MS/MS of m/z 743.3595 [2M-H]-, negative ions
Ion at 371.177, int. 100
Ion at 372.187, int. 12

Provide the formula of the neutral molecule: C24H24N2O2. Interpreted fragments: 371.177 C24H23N2O2-. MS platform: Bruker timsTOF Pro 2. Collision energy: 20 eV. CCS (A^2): 269.9.
